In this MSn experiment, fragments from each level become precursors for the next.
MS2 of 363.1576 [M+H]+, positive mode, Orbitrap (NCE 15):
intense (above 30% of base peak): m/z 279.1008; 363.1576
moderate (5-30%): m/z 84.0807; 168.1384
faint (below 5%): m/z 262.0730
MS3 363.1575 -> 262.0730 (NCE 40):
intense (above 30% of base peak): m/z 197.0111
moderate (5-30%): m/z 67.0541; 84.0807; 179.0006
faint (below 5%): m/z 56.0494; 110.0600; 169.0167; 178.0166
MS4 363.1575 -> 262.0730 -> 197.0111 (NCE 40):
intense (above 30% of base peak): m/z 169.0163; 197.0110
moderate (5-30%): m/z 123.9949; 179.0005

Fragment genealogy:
C18H24ClN4O2+ -(C5H11NO)-> C13H13ClN3O+
Question: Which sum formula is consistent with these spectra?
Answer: C18H23ClN4O2
Question: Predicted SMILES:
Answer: c12cc(Cl)ccn1nc(C(=O)NC1CCN(C(=O)CC(C)C)CC1)c2
